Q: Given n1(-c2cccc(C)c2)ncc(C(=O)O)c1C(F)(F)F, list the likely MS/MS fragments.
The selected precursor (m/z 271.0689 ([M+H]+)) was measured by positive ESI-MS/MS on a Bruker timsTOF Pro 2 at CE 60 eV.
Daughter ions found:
87.004 | 12% / 89.039 | 11% <C7H5+> / 91.055 | 100% / 101.039 | 10% / 128.050 | 20% /
130.066 | 14% / 140.050 | 15% / 155.061 | 14% <C10H7N2+>
